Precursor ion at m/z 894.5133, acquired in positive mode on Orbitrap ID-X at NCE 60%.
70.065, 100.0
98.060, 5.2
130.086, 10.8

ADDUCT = [M+H]+
FORMULA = C50H67N7O8
PRECURSOR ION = C50H68N7O8+
DIAGNOSTIC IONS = 70.065 = pyrrolinium (proline/pyrrolidine immonium)
SMILES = c1cc(C2CCC(c3ccc(NC(=O)C4CCCN4C(=O)C(NC(=O)OC)C(C)C)cc3)N2c2ccc(C(C)(C)C)cc2)ccc1NC(=O)C1CCCN1C(=O)C(NC(=O)OC)C(C)C
NAME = Ombitasvir
